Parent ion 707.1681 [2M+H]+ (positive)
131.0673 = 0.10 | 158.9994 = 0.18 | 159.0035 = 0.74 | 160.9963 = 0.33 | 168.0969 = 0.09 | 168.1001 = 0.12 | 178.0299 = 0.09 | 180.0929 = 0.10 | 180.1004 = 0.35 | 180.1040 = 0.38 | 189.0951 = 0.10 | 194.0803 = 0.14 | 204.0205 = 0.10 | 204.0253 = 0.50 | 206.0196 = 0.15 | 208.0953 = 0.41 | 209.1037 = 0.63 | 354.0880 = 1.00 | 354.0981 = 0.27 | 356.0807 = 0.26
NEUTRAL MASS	353.0806
FORMULA	C15H16ClF4NO2
PRECURSOR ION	C30H33Cl2F8N2O4+
GROUPS	amide; benzene ring; trifluoromethyl; aryl fluoride; aryl chloride
SMILES	C1CCCC(NC(=O)COc2ccc(F)cc2Cl)C1C(F)(F)F
INSTRUMENT	Bruker timsTOF Pro 2
COLLISION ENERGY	60 eV
CCS	254.3
